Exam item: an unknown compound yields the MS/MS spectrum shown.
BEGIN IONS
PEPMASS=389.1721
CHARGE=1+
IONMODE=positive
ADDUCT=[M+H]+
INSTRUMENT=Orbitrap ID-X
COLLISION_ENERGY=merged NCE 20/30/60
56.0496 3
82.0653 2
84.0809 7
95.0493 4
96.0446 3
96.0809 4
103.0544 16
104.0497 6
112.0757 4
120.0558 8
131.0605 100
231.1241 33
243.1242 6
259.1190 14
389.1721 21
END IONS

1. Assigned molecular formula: C21H20N6O2
2. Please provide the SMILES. O=C(Cn1ncc2ccccc21)N1CCC(c2nc(-c3ccccn3)no2)CC1
